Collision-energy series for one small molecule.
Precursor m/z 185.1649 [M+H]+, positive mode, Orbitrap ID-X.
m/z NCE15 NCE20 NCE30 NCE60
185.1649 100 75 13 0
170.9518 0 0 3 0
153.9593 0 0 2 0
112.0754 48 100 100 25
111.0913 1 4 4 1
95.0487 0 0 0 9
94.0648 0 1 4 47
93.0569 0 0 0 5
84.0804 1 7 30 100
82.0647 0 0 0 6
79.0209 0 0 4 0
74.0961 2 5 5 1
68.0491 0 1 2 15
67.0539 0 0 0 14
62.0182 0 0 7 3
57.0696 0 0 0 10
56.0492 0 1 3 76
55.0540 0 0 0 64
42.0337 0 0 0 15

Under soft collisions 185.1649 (C10H21N2O+) leads; under hard collisions 84.0804 (C5H10N+) leads.
{"fragments": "112.0754 C6H10NO+; 94.0648 C6H8N+; 84.0804 C5H10N+; 68.0491 C4H6N+; 67.0539 C5H7+; 57.0696 C4H9+; 56.0492 C3H6N+; 55.0540 C4H7+", "formula": "C10H20N2O", "smiles": "CCC(C)NC(=O)C1CCNCC1"}
